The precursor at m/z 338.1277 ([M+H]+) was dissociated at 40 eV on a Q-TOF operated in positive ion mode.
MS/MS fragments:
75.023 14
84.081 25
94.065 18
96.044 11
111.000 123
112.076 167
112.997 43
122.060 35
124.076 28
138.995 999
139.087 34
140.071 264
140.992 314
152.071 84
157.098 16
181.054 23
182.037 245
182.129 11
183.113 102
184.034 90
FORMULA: C16H20ClN3O3
RDBE: 8
SMILES: CN1CCC(C(=O)NCCNC(=O)c2ccccc2Cl)CC1=O
